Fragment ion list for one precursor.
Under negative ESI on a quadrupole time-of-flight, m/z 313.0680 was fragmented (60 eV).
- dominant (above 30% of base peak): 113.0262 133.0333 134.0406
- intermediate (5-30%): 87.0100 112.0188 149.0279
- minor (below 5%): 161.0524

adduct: [M-H]-
fragments: 134.0406 C8H5FN-, 112.0188 C8H2N-
formula: C13H15FN2O4S
rdbe: 7
groups: ester, methoxy, sulfonamide, benzene ring, indole, aryl fluoride
smiles: O(C)C(=O)C(C)N(C)S(=O)(=O)c1c[nH]c2cccc(F)c12
